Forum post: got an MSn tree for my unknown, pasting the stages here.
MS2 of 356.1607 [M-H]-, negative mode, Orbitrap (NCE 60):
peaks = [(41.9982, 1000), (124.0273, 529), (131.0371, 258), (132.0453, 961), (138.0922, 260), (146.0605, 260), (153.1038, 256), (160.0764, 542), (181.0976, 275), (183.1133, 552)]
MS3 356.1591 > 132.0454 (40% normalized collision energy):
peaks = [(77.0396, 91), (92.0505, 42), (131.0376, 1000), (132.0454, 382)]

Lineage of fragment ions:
C19H22N3O4- -(C11H16N2O3)-> C8H6NO-
FORMULA	C19H23N3O4
NAME	Protubonine A
SMILES	CC(=O)N1c2ccccc2C2(O)CC3C(=O)NC(CC(C)C)C(=O)N3C12
